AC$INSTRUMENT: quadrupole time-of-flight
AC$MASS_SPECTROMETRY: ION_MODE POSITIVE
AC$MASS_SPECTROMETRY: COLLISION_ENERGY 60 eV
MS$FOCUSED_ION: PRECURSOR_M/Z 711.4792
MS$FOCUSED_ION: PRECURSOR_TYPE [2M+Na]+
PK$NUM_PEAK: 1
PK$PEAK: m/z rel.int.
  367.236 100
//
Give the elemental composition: C21H32N2O2
